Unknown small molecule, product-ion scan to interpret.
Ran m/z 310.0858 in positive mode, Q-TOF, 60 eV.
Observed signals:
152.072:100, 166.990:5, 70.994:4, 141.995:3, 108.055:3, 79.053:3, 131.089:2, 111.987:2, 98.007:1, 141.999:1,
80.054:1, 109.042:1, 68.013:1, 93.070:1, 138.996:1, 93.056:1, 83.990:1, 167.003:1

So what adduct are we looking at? [M+H]+. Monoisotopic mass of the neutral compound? 309.0783. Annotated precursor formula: C13H16N3O4S+. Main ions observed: 166.990 C6H3N2O2S+; 152.072 C8H10NO2+; 141.995 C5H4NO2S+. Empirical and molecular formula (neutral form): C13H15N3O4S. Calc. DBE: 8. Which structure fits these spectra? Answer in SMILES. CC(C)(C)c1cc(C(=O)NCc2nc(C(=O)O)cs2)no1. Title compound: 2-{[(5-tert-butyl-1,2-oxazol-3-yl)formamido]methyl}-1,3-thiazole-4-carboxylic acid.
